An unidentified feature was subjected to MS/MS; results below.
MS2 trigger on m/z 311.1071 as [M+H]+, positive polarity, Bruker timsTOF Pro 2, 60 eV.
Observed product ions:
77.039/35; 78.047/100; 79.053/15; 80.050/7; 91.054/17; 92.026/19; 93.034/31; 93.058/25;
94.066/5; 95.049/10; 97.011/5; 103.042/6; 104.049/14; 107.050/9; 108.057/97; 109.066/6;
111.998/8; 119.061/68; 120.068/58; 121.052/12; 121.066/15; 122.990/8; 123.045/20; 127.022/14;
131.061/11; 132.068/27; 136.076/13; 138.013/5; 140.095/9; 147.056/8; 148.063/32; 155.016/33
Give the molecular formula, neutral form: C14H18N2O4S. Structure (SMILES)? COc1ccc(S(=O)(=O)Cc2noc(C(C)(C)C)n2)cc1.
